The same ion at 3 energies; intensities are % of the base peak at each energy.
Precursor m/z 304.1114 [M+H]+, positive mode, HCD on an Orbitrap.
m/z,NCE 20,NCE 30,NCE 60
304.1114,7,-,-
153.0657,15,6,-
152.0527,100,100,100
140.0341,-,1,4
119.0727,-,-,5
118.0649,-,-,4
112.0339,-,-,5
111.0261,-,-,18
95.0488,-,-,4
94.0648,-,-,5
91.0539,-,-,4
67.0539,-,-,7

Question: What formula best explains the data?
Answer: C15H17N3O2S
Question: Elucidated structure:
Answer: CN(Cc1nc2c(s1)CCCC2)C(=O)c1ccc[nH]c1=O
